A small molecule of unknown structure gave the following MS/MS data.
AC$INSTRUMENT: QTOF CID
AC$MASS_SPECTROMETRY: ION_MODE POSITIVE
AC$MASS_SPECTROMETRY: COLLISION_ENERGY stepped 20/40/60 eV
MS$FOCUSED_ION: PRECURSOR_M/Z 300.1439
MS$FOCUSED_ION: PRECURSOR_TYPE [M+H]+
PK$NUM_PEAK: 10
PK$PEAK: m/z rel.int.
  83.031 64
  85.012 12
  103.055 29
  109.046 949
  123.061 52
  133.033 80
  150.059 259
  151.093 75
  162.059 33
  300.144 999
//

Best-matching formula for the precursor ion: C15H23FNO2S+. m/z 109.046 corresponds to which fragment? C7H6F+. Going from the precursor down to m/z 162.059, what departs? C9H11F. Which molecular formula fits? C15H22FNO2S. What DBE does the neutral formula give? 5. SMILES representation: CC(C)(CNC1CCCS(=O)(=O)C1)c1cccc(F)c1.
